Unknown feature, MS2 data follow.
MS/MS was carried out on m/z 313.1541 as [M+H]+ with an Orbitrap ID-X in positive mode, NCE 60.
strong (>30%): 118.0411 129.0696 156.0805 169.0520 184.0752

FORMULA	C18H20N2O3
SMILES	COc1ccccc1-c1ccc(C(=O)NC2CCOCC2)nc1
